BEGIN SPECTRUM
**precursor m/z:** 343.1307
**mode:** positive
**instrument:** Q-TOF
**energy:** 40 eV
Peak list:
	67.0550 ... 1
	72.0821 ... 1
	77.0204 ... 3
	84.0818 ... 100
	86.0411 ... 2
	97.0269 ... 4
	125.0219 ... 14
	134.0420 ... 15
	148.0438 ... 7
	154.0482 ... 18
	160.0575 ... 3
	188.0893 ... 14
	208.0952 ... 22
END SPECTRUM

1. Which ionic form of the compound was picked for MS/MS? [M+H]+
2. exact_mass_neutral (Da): 342.1225
3. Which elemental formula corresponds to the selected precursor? C13H22F3N2O3S+
4. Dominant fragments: 208.0952 C9H13F3NO+; 154.0482 C5H7F3NO+; 148.0438 C5H10NO2S+; 134.0420 C5H6F2NO+; 125.0219 C4H4F3O+; 97.0269 C3H4F3+; 84.0818 C5H10N+; 77.0204 C3H3F2+
5. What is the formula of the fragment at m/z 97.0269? C3H4F3+
6. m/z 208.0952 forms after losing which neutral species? C4H9NO2S
7. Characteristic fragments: 84.0818 = tetrahydropyridinium (piperidine type)
8. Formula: C13H21F3N2O3S
9. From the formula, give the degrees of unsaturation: 3
10. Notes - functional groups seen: amide, sulfonamide, piperidine, pyrrolidine, trifluoromethyl
11. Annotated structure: O=C(CCC(F)(F)F)N1CCC(S(=O)(=O)N2CCCC2)CC1
